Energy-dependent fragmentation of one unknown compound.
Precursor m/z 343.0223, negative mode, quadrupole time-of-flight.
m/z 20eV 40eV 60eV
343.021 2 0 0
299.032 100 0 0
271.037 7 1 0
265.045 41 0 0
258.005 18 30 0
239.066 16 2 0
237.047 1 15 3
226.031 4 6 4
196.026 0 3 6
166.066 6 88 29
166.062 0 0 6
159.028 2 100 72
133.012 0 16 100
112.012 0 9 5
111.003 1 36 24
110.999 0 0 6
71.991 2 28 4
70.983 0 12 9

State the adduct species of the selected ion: [M-H]-
Annotate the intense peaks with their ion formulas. 299.032 C15H11N2OS2-, 159.028 C10H7S-, 111.003 C4H3N2S-
Predicted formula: C16H12N2O3S2
Structure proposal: c1(-c2ccsc2C(=O)NCc2nc(C(=O)O)cs2)ccccc1
What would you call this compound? 2-{[(3-phenylthiophen-2-yl)formamido]methyl}-1,3-thiazole-4-carboxylic acid
